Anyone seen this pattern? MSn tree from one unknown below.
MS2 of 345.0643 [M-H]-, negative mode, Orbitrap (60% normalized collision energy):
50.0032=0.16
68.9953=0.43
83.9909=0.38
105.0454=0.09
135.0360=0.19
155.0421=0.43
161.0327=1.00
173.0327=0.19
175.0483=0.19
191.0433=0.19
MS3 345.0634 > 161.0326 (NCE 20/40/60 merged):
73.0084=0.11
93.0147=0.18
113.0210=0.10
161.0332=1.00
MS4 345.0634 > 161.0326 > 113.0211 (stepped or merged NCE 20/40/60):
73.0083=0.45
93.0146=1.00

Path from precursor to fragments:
C13H12F3N4O2S- -(C7H8N2O2S)-> C6H4F3N2- -(FHN2)-> C6H3F2-
{"formula": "C13H13F3N4O2S", "smiles": "O=C(Cn1nc(C(F)(F)F)c2c1CCOC2)NCc1nccs1"}
